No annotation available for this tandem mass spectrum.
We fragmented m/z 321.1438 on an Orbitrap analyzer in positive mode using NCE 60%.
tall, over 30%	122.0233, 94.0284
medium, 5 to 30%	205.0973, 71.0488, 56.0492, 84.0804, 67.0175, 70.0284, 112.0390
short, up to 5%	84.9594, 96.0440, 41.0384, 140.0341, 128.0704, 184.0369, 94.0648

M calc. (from [M+H]+): 321.1438 - 1.0073 = 320.1365 Da
Only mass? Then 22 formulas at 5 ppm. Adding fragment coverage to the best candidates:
C10H21N6O4P +1.0 ppm, 97%
C16H20N2O5 -2.2 ppm, 97%
C9H17FN8O4 +2.6 ppm, 97%
C9H20N8O3S -4.3 ppm, 98%
Tie-break: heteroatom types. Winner C16H20N2O5 (-2.2 ppm, RDBE 8); runner-up C9H20N8O3S needs more element kinds.
Interpreting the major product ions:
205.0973 C11H13N2O2+, loss of C5H8O3
122.0233 C6H4NO2+, loss of C10H17NO3
94.0284 C5H4NO+, loss of C11H17NO4
71.0488 C4H7O+, loss of C12H14N2O4
56.0492 C3H6N+, loss of C13H15NO5
Match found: C16H20N2O5 / O=C(O)C1CCCN(C(=O)c2ccnc(OC3CCOC3)c2)C1
